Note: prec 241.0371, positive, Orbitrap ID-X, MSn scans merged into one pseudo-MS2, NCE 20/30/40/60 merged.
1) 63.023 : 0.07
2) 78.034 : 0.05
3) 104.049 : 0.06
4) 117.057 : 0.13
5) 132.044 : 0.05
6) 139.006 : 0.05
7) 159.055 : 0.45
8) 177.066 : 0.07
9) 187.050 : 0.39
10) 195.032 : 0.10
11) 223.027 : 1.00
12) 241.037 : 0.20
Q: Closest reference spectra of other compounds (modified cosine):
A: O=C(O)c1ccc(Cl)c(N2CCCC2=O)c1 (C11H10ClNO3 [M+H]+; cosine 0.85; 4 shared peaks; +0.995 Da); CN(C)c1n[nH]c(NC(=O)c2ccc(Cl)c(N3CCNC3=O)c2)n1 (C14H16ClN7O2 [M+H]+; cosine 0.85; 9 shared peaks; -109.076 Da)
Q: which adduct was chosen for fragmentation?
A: [M+H]+
Q: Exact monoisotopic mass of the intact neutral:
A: 240.0302
Q: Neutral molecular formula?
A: C10H9ClN2O3
Q: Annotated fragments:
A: 223.027 C10H8ClN2O2+; 187.050 C10H7N2O2+; 159.055 C9H7N2O+
Q: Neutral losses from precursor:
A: H2O (water) to 223.027
Q: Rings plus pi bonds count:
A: 7
Q: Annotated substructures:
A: carboxylic acid; urea; benzene ring; aryl chloride
Q: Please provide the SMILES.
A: O=C(O)c1ccc(Cl)c(N2CCNC2=O)c1
